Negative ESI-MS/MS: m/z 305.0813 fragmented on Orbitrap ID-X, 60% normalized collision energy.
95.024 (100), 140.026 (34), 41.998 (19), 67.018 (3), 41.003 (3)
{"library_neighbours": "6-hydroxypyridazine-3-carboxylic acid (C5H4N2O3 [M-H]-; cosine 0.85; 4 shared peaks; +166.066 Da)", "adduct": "[M-H]-", "candidate_formulas": "C14H15ClN4O2 (+0.7 ppm), C13H15N4O3P (+1.3 ppm), C8H16F2N2O8 (+3.6 ppm); 30 CHNOPSFCl formulas within 5 ppm", "formula": "C14H15ClN4O2", "fragments": "41.998 CNO-", "smiles": "Cc1c(Cl)cccc1NC(=O)NCCn1ncccc1=O"}
